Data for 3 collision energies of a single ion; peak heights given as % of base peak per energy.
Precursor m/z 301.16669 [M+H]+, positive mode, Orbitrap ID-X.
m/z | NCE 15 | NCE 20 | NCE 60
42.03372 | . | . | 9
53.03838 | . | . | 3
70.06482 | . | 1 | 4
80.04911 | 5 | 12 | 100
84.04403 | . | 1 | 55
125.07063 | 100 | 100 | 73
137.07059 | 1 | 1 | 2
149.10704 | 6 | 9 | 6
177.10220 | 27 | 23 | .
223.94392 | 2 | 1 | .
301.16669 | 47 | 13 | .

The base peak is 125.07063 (C6H9N2O+) when the collision energy is low and 80.04911 (C5H6N+) when it is high.
Question: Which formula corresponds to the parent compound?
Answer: C16H20N4O2
Question: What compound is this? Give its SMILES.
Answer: Cc1cc(OC2CCN(C(=O)Cn3cccc3)C2)nc(C)n1
Question: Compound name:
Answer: 1-{3-[(2,6-dimethylpyrimidin-4-yl)oxy]pyrrolidin-1-yl}-2-(1H-pyrrol-1-yl)ethan-1-one
